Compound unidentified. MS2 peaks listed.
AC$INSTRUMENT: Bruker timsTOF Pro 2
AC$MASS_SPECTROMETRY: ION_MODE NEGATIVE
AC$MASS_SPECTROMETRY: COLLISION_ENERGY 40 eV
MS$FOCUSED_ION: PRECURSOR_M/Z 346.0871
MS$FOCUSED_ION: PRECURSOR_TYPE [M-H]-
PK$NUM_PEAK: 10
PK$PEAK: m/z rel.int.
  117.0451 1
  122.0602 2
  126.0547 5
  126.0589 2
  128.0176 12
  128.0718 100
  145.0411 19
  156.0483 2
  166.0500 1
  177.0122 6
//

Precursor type [M-H]-; M(neutral) = 346.0871 + 1.0073 = 347.0944 Da.
Considering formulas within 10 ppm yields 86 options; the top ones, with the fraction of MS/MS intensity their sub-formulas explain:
C14H11F2N7O2 +0.4 ppm, 100%
C15H15FN5O2P -1.0 ppm, 100%
C16H17N3O4S +1.2 ppm, 100%
C11H12F3N7O3 -2.9 ppm, 100%
While C16H17N3O4S and C14H11F2N7O2 explain an equal share of the peaks, the assignment goes to C16H17N3O4S (+1.2 ppm, RDBE 10).
Assign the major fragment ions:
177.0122 C8H5N2OS-, loss of C8H11NO3
145.0411 C8H5N2O-, loss of C8H11NO3S
128.0718 C6H10NO2-, loss of C10H6N2O2S
128.0176 C5H6NOS-, loss of C11H10N2O3
126.0547 C6H8NO2-, loss of C10H8N2O2S
Fragmentation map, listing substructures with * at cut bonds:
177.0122 *Sc1nnc(-c2ccccc2)o1
145.0411 *c1nnc(-c2ccccc2)o1
128.0718 *N1CCC(C(=O)O)CC1
126.0547 *N1CCC(C(=O)O)CC1
Annotation: O=C(O)C1CCN(C(=O)CSc2nnc(-c3ccccc3)o2)CC1, C16H17N3O4S
